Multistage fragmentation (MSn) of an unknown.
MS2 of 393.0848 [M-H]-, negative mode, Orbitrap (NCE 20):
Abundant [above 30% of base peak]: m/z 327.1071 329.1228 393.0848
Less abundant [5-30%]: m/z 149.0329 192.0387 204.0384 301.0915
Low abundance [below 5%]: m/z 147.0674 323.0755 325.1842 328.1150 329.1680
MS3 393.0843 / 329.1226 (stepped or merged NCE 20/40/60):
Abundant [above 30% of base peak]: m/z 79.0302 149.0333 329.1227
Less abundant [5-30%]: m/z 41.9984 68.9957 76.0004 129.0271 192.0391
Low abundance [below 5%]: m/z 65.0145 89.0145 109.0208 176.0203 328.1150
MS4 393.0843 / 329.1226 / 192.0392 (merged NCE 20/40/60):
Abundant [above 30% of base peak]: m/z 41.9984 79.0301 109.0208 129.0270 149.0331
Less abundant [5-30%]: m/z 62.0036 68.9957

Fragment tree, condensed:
C14H16F3N4O4S-, minus O2S gives C14H16F3N4O2-, minus C8H11NO gives C6H5F3N3O-
- Suggest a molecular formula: C14H17F3N4O4S
- What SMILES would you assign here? FC(F)(F)c1[nH]nc(C(=O)N2CC3(C2)C(C(=O)NC)CCS3(=O)=O)c1C
